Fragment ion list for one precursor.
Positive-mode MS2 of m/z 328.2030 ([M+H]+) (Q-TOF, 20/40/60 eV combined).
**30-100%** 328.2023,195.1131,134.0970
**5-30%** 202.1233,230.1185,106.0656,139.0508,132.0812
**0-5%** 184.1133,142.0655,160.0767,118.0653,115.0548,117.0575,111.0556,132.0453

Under [M+H]+, neutral M equals 328.2030 - 1.0073 = 327.1957 Da.
10 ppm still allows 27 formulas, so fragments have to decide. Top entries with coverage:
C16H26FN3O3 -0.3 ppm, 76%
C19H25N3O2 +3.2 ppm, 100%
C14H26ClN7 +5.8 ppm, 87%
C12H22FN9O +7.9 ppm, 85%
Fragment-based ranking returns C19H25N3O2; error = +3.2 ppm, RDBE = 9.
Going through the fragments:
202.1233 C13H16NO+, loss of C6H10N2O
195.1131 C10H15N2O2+, loss of C9H11N
184.1133 C13H14N+, loss of C6H12N2O2
139.0508 C6H7N2O2+, loss of C13H19N
134.0970 C9H12N+, loss of C10H14N2O2
132.0812 C9H10N+, loss of C10H16N2O2
106.0656 C7H8N+, loss of C12H18N2O2
Substructures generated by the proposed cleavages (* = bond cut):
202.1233 *CCCC(=O)N1c2ccccc2CC1C
195.1131 *C(=O)CCCc1nc(C(C)(C)C)no1
139.0508 *C(=O)CCCc1nc(*)no1
134.0970 *N1c2ccccc2CC1C
Confirmed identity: 4-(3-tert-butyl-1,2,4-oxadiazol-5-yl)-1-(2-methyl-2,3-dihydro-1H-indol-1-yl)butan-1-one, C19H25N3O2, n1oc(CCCC(=O)N2c3ccccc3CC2C)nc1C(C)(C)C
